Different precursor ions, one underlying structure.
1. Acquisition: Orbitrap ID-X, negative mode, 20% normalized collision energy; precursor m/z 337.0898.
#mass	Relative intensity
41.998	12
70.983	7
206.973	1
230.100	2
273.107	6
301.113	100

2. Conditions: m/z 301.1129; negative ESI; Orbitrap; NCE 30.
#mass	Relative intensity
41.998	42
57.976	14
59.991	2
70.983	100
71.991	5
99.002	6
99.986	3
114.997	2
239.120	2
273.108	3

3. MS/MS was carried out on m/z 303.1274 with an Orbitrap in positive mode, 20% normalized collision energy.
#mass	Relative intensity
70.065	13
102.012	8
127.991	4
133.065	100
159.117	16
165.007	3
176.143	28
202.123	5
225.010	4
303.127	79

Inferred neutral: 302.1204 from 337.0898 as [M+Cl]-; 302.1202 from 301.1129 as [M-H]-; 302.1201 from 303.1274 as [M+H]+
- Identify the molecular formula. C15H18N4OS
- MS2 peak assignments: from the [M+Cl]- precursor, 301.113 C15H17N4OS-; 41.998 CNO-
- Putative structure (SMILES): Cc1ccc(C)c(C2CCCN2C(=O)Nc2cnns2)c1
